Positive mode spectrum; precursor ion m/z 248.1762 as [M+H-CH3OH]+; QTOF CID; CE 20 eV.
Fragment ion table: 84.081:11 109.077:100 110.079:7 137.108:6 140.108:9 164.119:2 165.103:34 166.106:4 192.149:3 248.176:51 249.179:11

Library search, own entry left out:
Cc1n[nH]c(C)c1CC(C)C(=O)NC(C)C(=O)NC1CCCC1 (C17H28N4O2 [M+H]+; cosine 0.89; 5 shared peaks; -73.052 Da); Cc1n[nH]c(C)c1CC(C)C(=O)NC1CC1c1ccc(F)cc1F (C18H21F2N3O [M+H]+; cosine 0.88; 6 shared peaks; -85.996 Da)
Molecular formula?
C15H25N3O2
Assign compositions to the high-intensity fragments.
165.103 C9H13N2O+, 140.108 C8H14NO+, 137.108 C8H13N2+, 109.077 C6H9N2+, 84.081 C5H10N+
Single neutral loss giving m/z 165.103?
C5H9N
What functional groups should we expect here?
amide, methoxy, pyrazole
Proposed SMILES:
COC1(CNC(=O)C(C)Cc2c(C)n[nH]c2C)CCC1
